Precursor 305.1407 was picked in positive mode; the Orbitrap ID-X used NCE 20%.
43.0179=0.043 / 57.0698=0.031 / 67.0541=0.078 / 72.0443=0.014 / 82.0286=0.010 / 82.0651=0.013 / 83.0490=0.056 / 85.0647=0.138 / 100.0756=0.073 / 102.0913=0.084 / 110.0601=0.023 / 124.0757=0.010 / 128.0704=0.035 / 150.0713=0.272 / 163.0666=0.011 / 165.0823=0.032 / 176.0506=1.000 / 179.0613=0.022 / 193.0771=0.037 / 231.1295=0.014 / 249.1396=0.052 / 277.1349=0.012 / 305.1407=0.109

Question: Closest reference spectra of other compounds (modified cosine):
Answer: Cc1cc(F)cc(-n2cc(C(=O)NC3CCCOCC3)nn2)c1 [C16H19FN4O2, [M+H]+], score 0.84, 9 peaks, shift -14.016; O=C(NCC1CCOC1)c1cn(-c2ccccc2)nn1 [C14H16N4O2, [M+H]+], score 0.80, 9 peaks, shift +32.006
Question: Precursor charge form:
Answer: [M+H]+
Question: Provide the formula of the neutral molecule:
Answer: C15H17FN4O2
Question: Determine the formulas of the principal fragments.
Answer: 102.0913 C5H12NO+, 85.0647 C5H9O+, 67.0541 C5H7+
Question: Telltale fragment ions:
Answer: 57.0698 = butyl cation
Question: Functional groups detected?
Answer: amide, benzene ring, aryl fluoride
Question: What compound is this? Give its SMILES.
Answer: Cc1cc(F)ccc1-n1cc(C(=O)NCC2CCCO2)nn1
